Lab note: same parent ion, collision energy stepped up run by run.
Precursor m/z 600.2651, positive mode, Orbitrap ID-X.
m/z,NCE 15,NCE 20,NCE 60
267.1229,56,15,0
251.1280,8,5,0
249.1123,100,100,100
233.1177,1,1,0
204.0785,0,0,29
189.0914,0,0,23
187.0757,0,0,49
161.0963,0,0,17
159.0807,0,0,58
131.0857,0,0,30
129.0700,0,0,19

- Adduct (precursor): [M+NH4]+
- For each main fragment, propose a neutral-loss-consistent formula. 267.1229 C14H19O5+; 249.1123 C14H17O4+; 204.0785 C12H12O3+; 189.0914 C12H13O2+; 187.0757 C12H11O2+; 159.0807 C11H11O+
- Predicted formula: C28H38O13
- Which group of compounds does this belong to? Lignan glycosides
- Assign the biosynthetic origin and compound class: Shikimates and Phenylpropanoids; Lignans
- In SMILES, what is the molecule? COc1cc(C2c3c(cc(OC)c(O)c3OC)CC(CO)C2COC2OC(CO)C(O)C(O)C2O)cc(OC)c1O
- Any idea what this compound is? (-)-Lyoniresinol 9'-O-glucoside
